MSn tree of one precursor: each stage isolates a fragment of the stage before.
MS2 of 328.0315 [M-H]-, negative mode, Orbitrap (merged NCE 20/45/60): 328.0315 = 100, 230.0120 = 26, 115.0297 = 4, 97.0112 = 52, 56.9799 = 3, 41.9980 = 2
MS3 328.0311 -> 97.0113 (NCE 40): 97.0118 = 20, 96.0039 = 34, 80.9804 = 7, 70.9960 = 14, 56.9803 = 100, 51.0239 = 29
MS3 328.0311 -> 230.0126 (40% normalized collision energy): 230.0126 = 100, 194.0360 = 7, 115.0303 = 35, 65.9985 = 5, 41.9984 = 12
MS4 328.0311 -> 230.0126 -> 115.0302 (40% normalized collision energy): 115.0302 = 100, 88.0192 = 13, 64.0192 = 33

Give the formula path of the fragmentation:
C16H11ClN3OS- -(C11H6ClN3O)-> C5H5S-
C16H11ClN3OS- -(C5H6S)-> C11H5ClN3O-
1. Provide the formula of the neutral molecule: C16H12ClN3OS
2. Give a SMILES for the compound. Cc1ccc(C(=O)Nc2cnc(-c3cccc(Cl)c3)nc2)s1
